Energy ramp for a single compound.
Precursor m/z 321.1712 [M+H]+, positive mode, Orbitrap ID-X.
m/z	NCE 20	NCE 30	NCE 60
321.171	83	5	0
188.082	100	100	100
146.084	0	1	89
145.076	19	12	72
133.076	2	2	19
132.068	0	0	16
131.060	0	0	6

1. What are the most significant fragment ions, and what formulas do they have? 188.082 C10H10N3O+, 146.084 C9H10N2+, 145.076 C9H9N2+, 133.076 C8H9N2+, 132.068 C8H8N2+
2. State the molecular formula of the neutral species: C19H20N4O
3. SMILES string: Cc1nc2ccccn2c1CNC(=O)NCC1Cc2ccccc21
